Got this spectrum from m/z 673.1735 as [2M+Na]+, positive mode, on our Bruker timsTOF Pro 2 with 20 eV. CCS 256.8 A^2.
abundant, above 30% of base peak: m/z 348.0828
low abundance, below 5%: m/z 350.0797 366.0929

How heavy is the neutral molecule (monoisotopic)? 325.0919. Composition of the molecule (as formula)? C14H19N3O2S2. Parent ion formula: C28H38N6NaO4S4+.
